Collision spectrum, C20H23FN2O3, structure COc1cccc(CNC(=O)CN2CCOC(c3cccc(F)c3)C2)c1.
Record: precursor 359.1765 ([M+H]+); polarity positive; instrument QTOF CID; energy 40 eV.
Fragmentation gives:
91.0553	8
121.0659	80
123.0615	8
148.0569	7
149.0644	10
150.0722	8
164.0882	45
194.0982	100
